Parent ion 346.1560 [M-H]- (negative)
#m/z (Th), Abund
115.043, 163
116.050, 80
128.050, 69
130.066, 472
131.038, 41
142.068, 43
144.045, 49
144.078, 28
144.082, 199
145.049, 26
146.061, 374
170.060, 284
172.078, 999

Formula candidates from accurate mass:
C21H21N3O2 (-0.3 ppm), C9H24F2N7O3P (-3.9 ppm), C11H28ClFN5O2P (-5.9 ppm); 49 CHNOPSFCl formulas within 10 ppm
Top-ranked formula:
C21H21N3O2
Precursor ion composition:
C21H20N3O2-
Note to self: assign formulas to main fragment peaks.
172.078 C11H10NO-; 146.061 C9H8NO-; 130.066 C9H8N-
Assign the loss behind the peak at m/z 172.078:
C10H10N2O
Substructures:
amide; lactam; benzene ring; indole
Structure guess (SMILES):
C(=O)(NC(C)c1ccc2c(c1)CCC(=O)N2)c1cc2ccccc2n1C
Common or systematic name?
1-methyl-N-[1-(2-oxo-1,2,3,4-tetrahydroquinolin-6-yl)ethyl]-1H-indole-2-carboxamide
Which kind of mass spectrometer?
Bruker timsTOF Pro 2
CE:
60 eV
CCS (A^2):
195.1
